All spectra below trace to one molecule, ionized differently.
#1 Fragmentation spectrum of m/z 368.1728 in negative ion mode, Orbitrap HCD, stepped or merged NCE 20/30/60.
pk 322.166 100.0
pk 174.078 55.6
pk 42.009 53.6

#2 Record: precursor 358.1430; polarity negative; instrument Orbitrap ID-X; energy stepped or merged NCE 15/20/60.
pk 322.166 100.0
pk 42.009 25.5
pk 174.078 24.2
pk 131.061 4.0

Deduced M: 323.1746 from 368.1728 as [M+HCOO]-, 323.1736 from 358.1430 as [M+Cl]-.
Formula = C18H21N5O
Fragments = from the [M+HCOO]- precursor, 322.166 C18H20N5O-; 174.078 C8H8N5-
Smiles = Cc1ccc(-n2nnnc2NCC(O)c2cc(C)cc(C)c2)cc1
